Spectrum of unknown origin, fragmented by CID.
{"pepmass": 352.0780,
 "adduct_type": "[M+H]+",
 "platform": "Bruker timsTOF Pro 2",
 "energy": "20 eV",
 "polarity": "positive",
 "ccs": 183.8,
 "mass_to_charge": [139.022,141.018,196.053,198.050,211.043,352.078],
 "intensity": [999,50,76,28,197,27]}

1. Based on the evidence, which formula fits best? C17H18ClNO3S
2. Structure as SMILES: Cc1ccc(S(=O)(=O)CCC(=O)Nc2cccc(Cl)c2C)cc1
3. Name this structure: N-(3-chloro-2-methylphenyl)-3-(4-methylbenzenesulfonyl)propanamide
